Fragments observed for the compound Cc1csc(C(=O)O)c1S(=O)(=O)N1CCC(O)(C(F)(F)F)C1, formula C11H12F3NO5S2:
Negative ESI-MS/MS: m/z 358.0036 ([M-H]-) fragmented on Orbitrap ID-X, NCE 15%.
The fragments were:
[160.974, 100],[244.011, 36],[314.014, 44].
